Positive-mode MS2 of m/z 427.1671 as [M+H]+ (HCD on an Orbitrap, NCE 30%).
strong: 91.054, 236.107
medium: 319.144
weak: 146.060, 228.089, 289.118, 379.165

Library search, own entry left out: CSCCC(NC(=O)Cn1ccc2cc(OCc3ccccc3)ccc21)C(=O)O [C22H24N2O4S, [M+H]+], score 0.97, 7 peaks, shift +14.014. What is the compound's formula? C23H26N2O4S. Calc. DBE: 12. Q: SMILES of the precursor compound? COC(=O)C(CCSC)NC(=O)Cn1ccc2cc(OCc3ccccc3)ccc21.
